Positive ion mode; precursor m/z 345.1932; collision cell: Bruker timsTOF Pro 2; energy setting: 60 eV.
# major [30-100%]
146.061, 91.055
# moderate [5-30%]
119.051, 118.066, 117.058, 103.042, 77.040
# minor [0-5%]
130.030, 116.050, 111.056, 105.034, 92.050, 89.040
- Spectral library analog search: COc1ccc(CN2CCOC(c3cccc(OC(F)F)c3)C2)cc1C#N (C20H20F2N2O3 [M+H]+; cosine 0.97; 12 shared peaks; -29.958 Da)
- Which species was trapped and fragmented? [M+H]+
- Mass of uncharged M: 344.1848
- Which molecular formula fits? C18H24N4O3
- Elemental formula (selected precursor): C18H25N4O3+
- Assigned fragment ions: 146.061 C9H8NO+, 119.051 C8H7O+, 118.066 C8H8N+, 91.055 C7H7+, 77.040 C6H5+
- Assign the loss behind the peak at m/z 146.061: C9H17N3O2
- Which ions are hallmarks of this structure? 91.055 = benzyl/tropylium; 77.040 = phenyl
- Identify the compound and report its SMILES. COCCN1C(=O)NC2CN(Cc3ccc(OC)c(C#N)c3)CCC21
